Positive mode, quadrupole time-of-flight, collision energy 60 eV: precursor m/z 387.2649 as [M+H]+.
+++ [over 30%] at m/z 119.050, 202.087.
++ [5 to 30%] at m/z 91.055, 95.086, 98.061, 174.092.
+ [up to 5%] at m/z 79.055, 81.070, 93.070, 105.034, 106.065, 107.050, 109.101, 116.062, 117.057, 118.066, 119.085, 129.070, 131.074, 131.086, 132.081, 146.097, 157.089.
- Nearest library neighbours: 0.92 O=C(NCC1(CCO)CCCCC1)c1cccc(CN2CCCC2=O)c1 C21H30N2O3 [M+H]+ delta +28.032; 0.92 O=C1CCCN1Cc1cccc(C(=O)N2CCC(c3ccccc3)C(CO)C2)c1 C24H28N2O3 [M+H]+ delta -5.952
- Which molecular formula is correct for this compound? C23H34N2O3
- Which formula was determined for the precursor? C23H35N2O3+
- For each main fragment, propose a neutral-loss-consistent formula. 202.087 C12H12NO2+, 119.050 C8H7O+, 91.055 C7H7+
- Moieties: amide; lactam; alcohol; benzene ring
- Structure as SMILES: CC(C)(C)C1CCC(O)(CNC(=O)c2cccc(CN3CCCC3=O)c2)CC1
